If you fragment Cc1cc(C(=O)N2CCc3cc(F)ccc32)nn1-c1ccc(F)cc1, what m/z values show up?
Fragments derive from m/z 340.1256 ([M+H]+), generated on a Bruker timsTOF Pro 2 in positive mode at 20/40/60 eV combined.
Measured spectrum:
pic 107.0297 intensité 2 [C7H4F+]
pic 134.0405 intensité 8 [C8H5FN+]
pic 148.0561 intensité 4 [C9H7FN+]
pic 160.0436 intensité 20 [C9H5FN2+]
pic 203.0628 intensité 100 [C11H8FN2O+]
pic 340.1260 intensité 7 [C19H16F2N3O+]
Collision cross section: 179.3
